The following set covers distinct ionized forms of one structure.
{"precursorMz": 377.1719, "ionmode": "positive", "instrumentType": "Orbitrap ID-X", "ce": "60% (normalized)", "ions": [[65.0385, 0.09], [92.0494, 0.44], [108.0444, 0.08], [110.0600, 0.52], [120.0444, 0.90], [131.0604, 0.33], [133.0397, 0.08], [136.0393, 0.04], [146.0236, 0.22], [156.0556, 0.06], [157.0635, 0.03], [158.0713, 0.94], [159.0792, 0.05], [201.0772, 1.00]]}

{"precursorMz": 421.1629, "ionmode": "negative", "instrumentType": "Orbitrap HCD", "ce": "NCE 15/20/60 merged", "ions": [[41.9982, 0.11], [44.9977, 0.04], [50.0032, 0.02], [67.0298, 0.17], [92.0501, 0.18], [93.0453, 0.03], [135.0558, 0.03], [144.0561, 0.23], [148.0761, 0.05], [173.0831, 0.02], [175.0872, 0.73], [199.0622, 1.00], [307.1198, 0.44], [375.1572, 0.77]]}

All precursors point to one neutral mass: 376.1646 from 377.1719 as [M+H]+, 376.1647 from 421.1629 as [M+HCOO]-.
{"formula": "C20H20N6O2", "fragments": "from the [M+HCOO]- precursor, 375.1572 C20H19N6O2-; 307.1198 C17H15N4O2-; 199.0622 C10H7N4O-; 175.0872 C10H11N2O-; 144.0561 C8H6N3-", "smiles": "O=C(NCc1cccnc1-n1ccnc1)Nc1cccc(C(=O)NC2CC2)c1"}
